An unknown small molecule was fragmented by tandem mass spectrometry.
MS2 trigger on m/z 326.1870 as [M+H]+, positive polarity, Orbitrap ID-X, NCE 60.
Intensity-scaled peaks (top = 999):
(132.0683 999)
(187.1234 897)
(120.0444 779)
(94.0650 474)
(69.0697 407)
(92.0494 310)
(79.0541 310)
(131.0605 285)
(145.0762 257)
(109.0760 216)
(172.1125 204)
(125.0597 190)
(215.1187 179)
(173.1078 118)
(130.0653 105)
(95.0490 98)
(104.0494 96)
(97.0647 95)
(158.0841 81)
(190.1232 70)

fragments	187.1234 C12H15N2+, 132.0683 C8H8N2+, 120.0444 C7H6NO+
formula	C19H23N3O2
rdbe	10
smiles	Nc1ccccc1NC(=O)CCCCCC(=O)Nc1ccccc1
